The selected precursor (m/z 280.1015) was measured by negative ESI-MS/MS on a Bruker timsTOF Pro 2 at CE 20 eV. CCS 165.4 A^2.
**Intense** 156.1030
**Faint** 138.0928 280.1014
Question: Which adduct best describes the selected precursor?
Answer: [M-H]-
Question: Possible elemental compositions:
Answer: C14H19NO3S (+0.8 ppm), C13H22Cl2FN (-9.1 ppm), C11H21Cl2N3O (+9.3 ppm); 22 CHNOPSFCl formulas within 10 ppm
Question: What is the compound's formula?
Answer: C14H19NO3S
Question: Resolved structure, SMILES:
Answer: O=C(O)CCC1CCCCN1C(=O)Cc1ccsc1
